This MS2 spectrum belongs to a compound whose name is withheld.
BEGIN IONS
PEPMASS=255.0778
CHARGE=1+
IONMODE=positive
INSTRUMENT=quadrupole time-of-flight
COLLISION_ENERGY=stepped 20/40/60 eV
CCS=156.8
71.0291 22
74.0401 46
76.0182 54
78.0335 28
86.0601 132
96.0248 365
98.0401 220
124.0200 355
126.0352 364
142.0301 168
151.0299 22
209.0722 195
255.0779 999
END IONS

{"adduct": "[M+H]+", "formula": "C11H11FN2O4", "smiles": "O=C(O)C1COCCN1C(=O)c1cncc(F)c1"}
